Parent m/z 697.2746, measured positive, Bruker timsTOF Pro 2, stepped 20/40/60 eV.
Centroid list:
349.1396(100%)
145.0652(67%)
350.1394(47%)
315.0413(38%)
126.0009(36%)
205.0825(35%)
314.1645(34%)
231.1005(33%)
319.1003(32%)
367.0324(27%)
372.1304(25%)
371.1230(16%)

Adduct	[2M+H]+
Neutral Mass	348.1335
Formula	C18H16N6O2
Precursor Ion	C36H33N12O4+
Fragments	349.1396 C18H17N6O2+; 205.0825 C8H9N6O+; 145.0652 C10H9O+
Smiles	CC(NC(=O)Nc1cnn(-c2ncccn2)c1)c1cc2ccccc2o1
Name	1-[(1S)-1-(1-benzofuran-2-yl)ethyl]-3-[1-(pyrimidin-2-yl)-1H-pyrazol-4-yl]urea
